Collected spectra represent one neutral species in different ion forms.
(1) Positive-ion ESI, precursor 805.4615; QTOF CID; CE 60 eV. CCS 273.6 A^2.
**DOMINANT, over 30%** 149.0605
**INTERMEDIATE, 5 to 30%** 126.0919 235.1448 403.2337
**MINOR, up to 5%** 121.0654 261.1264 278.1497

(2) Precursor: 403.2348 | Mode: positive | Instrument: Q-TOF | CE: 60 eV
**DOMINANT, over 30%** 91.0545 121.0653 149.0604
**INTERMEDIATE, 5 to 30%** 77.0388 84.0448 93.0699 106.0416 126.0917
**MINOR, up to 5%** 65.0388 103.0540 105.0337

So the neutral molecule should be 402.2271 from 805.4615 as [2M+H]+, 402.2275 from 403.2348 as [M+H]+.
{"formula": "C21H30N4O4", "fragments": "from the [2M+H]+ precursor, 403.2337 C21H31N4O4+; 235.1448 C13H19N2O2+; 149.0605 C9H9O2+; 126.0919 C7H12NO+", "smiles": "N1(C(=O)NC2CC(=O)N(CCC)C2)CCN(C(=O)c2ccc(C)c(OC)c2)CC1"}
